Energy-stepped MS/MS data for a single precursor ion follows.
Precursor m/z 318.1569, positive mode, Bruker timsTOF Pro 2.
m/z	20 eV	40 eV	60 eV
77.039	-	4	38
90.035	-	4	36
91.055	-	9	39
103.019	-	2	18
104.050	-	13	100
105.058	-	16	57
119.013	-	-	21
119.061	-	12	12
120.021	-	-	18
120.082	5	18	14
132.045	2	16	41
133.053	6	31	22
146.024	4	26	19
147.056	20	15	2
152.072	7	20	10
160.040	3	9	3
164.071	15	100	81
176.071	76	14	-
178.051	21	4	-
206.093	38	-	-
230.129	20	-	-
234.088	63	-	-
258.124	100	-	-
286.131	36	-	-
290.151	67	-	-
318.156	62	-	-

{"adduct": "[M+H]+", "fragments": "286.131 C14H16N5O2+; 178.051 C9H8NO3+; 176.071 C10H10NO2+; 164.071 C9H10NO2+; 152.072 C8H10NO2+; 146.024 C8H4NO2+; 133.053 C6H5N4+; 132.045 C8H6NO+", "formula": "C15H19N5O3", "smiles": "COC(=O)c1ccc(NC(=O)Cn2nnnc2C(C)(C)C)cc1"}
